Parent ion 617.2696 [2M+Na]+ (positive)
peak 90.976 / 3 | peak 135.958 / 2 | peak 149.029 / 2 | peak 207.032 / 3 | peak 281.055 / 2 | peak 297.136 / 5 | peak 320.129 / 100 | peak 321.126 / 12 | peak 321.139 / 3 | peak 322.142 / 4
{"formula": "C15H23NO3S", "fragments": "320.129 C15H23NNaO3S+", "groups": "sulfonamide; benzene ring; piperidine", "smiles": "CC1CCN(S(=O)(=O)c2ccc(OCCC)cc2)CC1", "instrument": "Bruker timsTOF Pro 2", "collision_energy": "60 eV", "ccs": "268.9"}
